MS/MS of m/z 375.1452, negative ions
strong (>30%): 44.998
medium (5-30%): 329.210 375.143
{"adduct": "[M+HCOO]-", "formula": "C19H22O5", "precursor_ion": "C20H23O7-", "fragments": "44.998 CHO2-", "rdbe": "9", "class": "Prenol lipids / Terpene lactones", "np_class": "Terpenoids; Diterpenoids", "smiles": "CC1=CC(=O)CC2C1(O)CCC(C)C21CC(c2ccoc2)OC1=O", "name": "5'-(furan-3-yl)-4a-hydroxy-4,7-dimethylspiro[5,6,7,8a-tetrahydro-1H-naphthalene-8,3'-oxolane]-2,2'-dione", "instrument": "Orbitrap ID-X", "collision_energy": "stepped or merged NCE 15/20/60"}
